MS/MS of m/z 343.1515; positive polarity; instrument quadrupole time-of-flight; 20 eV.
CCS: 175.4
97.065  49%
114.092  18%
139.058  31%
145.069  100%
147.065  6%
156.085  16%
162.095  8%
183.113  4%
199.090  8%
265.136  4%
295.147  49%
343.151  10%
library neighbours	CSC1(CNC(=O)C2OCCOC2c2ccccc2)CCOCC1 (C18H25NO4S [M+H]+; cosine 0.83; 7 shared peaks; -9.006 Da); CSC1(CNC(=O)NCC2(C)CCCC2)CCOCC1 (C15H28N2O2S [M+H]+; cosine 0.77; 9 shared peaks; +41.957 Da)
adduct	[M+H]+
candidate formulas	C16H26N2O2S2 (+1.9 ppm), C15H23ClN4O3 (-4.8 ppm), C18H27ClO2S (+6.4 ppm), C24H19FO (+6.5 ppm); 60 CHNOPSFCl formulas within 10 ppm
formula	C16H26N2O2S2
precursor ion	C16H27N2O2S2+
fragments	295.147 C15H23N2O2S+, 199.090 C9H15N2OS+, 162.095 C7H16NOS+, 156.085 C8H14NS+, 145.069 C7H13OS+, 139.058 C8H11S+, 114.092 C6H12NO+, 97.065 C6H9O+
groups	urea; thioether; thiophene
smiles	CSC1(CNC(=O)NC(C)Cc2ccc(C)s2)CCOCC1
